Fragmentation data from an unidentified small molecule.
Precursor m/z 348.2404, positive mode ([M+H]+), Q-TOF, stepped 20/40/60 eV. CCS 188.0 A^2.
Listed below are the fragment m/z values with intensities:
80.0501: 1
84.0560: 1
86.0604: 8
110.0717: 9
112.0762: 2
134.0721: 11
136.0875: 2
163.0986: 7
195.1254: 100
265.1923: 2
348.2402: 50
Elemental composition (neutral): C18H29N5O2. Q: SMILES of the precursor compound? COC1CC(c2nc(C)n[nH]2)N(CC(=O)N(C2CCCC2)C2CC2)C1.
